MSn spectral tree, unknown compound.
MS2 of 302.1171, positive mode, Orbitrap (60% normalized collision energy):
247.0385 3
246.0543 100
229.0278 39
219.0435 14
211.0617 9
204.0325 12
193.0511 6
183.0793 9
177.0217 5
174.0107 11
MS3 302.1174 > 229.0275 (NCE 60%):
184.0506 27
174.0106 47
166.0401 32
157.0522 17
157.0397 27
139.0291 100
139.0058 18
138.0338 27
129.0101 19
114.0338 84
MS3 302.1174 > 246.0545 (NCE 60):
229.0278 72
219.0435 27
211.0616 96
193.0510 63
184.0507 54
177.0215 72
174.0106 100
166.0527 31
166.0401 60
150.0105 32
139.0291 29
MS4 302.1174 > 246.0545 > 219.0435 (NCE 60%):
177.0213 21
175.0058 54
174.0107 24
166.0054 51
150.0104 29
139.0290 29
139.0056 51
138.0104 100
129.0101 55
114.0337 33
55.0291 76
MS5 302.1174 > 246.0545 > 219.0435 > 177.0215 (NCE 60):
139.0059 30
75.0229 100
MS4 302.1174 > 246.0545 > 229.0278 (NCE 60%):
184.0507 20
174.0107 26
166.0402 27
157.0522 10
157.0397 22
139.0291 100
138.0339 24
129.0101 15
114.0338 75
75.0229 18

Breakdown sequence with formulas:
C15H17ClN5+ -(C4H11N)-> C11H6ClN4+
C15H17ClN5+ -(C4H8)-> C11H9ClN5+ -(CHN)-> C10H8ClN4+ -(CH2N2)-> C9H6ClN2+
C15H17ClN5+ -(C4H8)-> C11H9ClN5+ -(H3N)-> C11H6ClN4+
Which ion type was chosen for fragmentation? [M+H]+
What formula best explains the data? C15H16ClN5
Deduced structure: CC(C)(C)n1nc(-c2ccc(Cl)cc2)c2c(N)ncnc21
Best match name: PP-2
